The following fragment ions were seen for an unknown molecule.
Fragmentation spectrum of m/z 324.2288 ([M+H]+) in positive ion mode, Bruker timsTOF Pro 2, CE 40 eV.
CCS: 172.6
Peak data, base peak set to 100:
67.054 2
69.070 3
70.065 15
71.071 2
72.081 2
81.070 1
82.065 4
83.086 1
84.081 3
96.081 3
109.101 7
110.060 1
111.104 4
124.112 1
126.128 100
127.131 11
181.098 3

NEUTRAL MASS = 323.2209
PRECURSOR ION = C17H30N3O3+
FRAGMENTS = 126.128 C8H16N+; 109.101 C8H13+; 70.065 C4H8N+
FORMULA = C17H29N3O3
RDBE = 5
GROUPS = urea, morpholine
SMILES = Cc1noc(C)c1CCCNC(=O)N1CC(C)(C)OC(C)(C)C1
